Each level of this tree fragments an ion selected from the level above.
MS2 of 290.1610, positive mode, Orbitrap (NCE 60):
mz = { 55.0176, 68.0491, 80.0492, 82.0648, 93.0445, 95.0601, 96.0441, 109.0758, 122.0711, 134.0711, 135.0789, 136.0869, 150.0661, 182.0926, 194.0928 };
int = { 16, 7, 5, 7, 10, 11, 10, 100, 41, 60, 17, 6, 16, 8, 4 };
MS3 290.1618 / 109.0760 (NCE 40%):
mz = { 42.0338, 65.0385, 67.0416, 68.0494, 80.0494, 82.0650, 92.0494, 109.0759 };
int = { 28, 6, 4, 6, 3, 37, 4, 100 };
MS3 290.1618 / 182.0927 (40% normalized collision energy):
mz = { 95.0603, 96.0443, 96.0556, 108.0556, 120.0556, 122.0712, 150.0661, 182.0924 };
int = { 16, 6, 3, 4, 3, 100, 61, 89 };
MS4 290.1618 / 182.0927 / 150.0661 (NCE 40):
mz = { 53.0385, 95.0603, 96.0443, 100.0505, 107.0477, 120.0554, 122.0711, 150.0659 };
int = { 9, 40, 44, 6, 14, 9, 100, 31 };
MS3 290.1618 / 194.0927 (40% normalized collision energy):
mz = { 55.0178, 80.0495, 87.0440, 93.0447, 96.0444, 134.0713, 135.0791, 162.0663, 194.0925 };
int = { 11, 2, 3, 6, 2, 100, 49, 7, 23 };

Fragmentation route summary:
C14H20N5O2+, minus C8H11N3O2 gives C6H9N2+
C14H20N5O2+, minus C6H8N2 gives C8H12N3O2+, minus CH4O gives C7H8N3O+
C14H20N5O2+, minus C5H8N2 gives C9H12N3O2+
adduct: [M+H]+
formula: C14H19N5O2
smiles: COC(=O)C1CCc2nnc(Cn3nc(C)cc3C)n2C1
